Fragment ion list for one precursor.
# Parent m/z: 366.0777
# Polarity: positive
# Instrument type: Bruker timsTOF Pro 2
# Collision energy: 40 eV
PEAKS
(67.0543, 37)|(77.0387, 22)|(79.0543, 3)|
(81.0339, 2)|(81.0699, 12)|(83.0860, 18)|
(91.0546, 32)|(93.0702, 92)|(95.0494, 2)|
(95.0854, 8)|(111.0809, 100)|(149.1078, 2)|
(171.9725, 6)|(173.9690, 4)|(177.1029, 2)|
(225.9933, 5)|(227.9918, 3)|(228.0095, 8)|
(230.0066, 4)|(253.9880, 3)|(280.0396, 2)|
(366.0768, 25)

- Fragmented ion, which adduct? [M+H]+
- Monoisotopic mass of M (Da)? 365.0698
- Assign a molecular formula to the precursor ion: C17H18Cl2N3O2+
- Assign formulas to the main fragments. 111.0809 C7H11O+, 93.0702 C7H9+, 91.0546 C7H7+, 77.0387 C6H5+, 67.0543 C5H7+
- Fragment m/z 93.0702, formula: C7H9+
- Neutral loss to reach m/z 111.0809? C10H7Cl2N3O
- Diagnostic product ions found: 77.0387 = phenyl
- Proposed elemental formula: C17H17Cl2N3O2
- Total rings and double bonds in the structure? 10
- Structural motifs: amide; benzene ring; pyrazole; aryl chloride
- Proposed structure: CC1(C(=O)Nc2cnn(-c3ccc(Cl)cc3Cl)c2)CC2CCC1O2
